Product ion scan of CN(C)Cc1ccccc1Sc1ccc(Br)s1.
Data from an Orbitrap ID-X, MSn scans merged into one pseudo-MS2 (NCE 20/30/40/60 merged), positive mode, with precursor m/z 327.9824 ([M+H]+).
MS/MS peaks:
strong (>30%): 202.998 204.006 171.026
medium (5-30%): 327.982 282.925 115.054 68.979 159.026
weak (<5%): 44.979 127.054
